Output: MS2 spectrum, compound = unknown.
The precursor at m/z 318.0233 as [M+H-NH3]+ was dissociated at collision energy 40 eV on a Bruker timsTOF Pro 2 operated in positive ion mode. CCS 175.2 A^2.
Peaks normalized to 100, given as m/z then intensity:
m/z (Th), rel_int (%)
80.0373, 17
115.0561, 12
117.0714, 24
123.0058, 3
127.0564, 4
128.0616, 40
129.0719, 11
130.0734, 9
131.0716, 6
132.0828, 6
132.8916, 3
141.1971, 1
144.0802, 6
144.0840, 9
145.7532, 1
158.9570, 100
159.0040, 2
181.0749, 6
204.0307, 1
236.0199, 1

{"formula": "C14H15BrN4O", "smiles": "NC1c2ccccc2CC1NC(=O)Cn1cc(Br)cn1"}
